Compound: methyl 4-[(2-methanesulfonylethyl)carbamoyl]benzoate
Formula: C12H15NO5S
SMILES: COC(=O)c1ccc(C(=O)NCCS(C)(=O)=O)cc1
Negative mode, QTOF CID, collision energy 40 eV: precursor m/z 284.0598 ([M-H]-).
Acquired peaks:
63.963;62
77.978;20
78.986;100
93.002;52
